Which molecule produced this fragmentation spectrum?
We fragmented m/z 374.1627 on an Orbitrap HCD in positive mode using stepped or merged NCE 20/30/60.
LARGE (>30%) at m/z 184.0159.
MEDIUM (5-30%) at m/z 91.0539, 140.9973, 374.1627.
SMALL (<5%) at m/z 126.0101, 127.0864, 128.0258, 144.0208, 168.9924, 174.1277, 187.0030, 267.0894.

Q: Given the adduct [M+H]+, what is the neutral mass? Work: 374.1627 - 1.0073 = 373.1554 Da.
Mass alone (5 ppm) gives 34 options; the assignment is C20H24ClN3O2, error -0.8 ppm, RDBE 10.
Main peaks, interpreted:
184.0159 C8H7ClNO2+, loss of C12H18N2
174.1277 C12H16N+, loss of C8H9ClN2O2
91.0539 C7H7+, loss of C13H18ClN3O2; benzyl/tropylium
Fragmentation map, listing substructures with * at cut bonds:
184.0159 *C(=O)c1cc(Cl)c(N)cc1OC
174.1277 *C1CCN(Cc2ccccc2)CC1
91.0539 *Cc1ccccc1
Thus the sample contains Clebopride (C20H24ClN3O2), drawn as COc1cc(N)c(Cl)cc1C(=O)NC1CCN(Cc2ccccc2)CC1.
Chemical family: Piperidines / Benzylpiperidines
